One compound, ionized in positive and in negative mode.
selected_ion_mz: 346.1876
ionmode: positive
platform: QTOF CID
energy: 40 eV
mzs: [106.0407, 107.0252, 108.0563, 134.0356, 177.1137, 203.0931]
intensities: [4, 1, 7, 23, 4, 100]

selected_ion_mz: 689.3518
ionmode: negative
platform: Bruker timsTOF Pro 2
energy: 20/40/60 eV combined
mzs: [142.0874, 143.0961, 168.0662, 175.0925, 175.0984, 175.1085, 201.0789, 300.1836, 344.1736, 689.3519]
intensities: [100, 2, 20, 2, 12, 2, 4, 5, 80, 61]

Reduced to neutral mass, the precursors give 345.1803 from 346.1876 as [M+H]+; 345.1795 from 689.3518 as [2M-H]-.
Formula	C17H23N5O3
Fragments	from the [M+H]+ precursor, 203.0931 C10H11N4O+; 177.1137 C9H13N4+
Name	4-({[3-(propan-2-yl)-[1,2,4]triazolo[4,3-a]pyridin-6-yl]carbamoyl}amino)cyclohexane-1-carboxylic acid
Smiles	CC(C)c1nnc2ccc(NC(=O)NC3CCC(C(=O)O)CC3)cn12
